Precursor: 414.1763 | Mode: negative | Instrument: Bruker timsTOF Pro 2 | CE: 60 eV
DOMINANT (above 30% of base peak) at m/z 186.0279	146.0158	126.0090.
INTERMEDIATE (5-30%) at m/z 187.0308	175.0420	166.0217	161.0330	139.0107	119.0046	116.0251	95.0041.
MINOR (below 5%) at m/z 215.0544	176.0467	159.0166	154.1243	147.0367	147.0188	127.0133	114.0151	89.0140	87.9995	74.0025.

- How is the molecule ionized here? [M+HCOO]-
- Determine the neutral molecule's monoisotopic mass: 369.1776
- Deduce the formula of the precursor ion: C18H23F3N5O3-
- Which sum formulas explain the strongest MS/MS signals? 186.0279 C7H3F3N3-; 175.0420 C8H4FN4-; 166.0217 C7H2F2N3-; 146.0158 C7HFN3-; 116.0251 C6H2N3-
- Assignment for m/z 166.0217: C7H2F2N3-
- Single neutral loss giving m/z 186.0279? C11H20N2O3
- what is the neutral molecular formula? C17H22F3N5O
- Degrees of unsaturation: 8
- Moieties: urea, pyridine, trifluoromethyl
- Deduced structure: C1(CCC)(CNC(=O)NCc2nnc3ccc(C(F)(F)F)cn23)CCC1
